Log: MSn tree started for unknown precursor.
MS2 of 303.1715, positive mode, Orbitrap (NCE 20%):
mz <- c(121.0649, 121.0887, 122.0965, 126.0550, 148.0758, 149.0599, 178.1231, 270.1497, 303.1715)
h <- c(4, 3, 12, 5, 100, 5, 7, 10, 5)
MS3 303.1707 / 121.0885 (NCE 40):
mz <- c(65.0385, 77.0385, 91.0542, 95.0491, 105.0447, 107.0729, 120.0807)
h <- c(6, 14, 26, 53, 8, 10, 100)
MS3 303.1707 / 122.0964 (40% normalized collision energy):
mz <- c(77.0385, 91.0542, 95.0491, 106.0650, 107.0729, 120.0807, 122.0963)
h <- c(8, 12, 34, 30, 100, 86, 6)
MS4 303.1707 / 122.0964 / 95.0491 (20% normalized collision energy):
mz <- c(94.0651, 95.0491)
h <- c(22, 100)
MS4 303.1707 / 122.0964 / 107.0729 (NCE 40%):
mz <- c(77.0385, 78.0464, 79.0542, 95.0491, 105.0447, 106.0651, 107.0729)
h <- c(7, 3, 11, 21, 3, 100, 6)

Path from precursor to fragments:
C17H23N2O3+, minus C9H12NO3 gives C8H11N+
C17H23N2O3+, minus C9H11NO3 gives C8H12N+, minus CH3 gives C7H9N+
1. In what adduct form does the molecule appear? [M+H]+
2. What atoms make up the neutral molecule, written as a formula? C17H22N2O3
3. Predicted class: Organic oxygen compounds > Organooxygen compounds > Carbonyl compounds
4. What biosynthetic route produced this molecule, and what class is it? Polyketides; Linear polyketides; Open-chain polyketides
5. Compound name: trichostatin A
6. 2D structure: c1cc(N(C)C)ccc1C(=O)C(C)C=C(C)C=CC(=O)NO
7. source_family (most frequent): Streptomycetaceae
